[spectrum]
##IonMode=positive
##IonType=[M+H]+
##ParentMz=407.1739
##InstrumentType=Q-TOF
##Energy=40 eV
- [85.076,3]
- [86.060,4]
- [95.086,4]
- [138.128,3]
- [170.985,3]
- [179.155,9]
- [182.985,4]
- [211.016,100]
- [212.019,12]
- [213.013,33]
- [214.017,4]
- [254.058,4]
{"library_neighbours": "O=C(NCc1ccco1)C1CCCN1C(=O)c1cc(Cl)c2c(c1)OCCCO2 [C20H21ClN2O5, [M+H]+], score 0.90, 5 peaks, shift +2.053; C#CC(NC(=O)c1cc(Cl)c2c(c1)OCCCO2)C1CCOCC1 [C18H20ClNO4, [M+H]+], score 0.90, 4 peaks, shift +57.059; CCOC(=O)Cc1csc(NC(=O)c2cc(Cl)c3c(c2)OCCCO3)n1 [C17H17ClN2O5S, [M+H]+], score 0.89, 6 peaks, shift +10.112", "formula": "C21H27ClN2O4", "precursor_ion": "C21H28ClN2O4+", "fragments": "254.058 C12H13ClNO3+, 211.016 C10H8ClO3+, 182.985 C8H4ClO3+, 179.155 C11H19N2+, 86.060 C4H8NO+", "smiles": "CC(=O)N1CCN(C(=O)c2cc(Cl)c3c(c2)OCCCO3)CC12CCCCC2"}
